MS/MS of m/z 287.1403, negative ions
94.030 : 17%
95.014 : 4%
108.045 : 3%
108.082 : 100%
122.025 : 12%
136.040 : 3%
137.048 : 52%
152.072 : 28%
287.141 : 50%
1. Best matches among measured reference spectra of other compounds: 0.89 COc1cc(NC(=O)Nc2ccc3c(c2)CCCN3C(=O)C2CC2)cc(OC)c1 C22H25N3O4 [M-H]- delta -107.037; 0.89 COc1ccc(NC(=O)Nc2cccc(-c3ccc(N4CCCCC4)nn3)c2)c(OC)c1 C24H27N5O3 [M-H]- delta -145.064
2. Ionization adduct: [M-H]-
3. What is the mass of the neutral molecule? 288.1474
4. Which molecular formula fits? C16H20N2O3
5. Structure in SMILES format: COc1cc(NC(=O)c2cc[nH]c2C(C)C)cc(OC)c1
6. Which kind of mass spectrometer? Bruker timsTOF Pro 2
7. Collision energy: 20/40/60 eV combined
8. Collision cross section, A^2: 177.5
